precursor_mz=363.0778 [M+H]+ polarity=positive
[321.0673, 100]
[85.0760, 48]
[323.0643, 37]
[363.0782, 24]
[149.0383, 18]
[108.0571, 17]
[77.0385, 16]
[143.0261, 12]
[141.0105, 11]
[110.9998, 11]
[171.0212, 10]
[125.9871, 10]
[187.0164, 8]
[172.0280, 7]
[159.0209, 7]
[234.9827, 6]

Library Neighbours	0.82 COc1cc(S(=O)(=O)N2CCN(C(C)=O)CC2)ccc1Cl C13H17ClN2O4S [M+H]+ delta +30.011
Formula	C14H19ClN2O5S
Smiles	COc1cc(S(=O)(=O)N2CCN(C(C)=O)CC2)c(OC)cc1Cl
Instrument	Bruker timsTOF Pro 2
Collision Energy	stepped 20/40/60 eV
Ccs	182.1
